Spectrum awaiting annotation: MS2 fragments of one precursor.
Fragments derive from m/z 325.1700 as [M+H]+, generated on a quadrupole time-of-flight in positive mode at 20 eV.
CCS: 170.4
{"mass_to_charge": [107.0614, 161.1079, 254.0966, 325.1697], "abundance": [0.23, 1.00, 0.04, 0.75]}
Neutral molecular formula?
C15H24N4O2S
Can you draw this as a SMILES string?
CN(C1CCN(c2ccccn2)CC1)S(=O)(=O)N1CCCC1
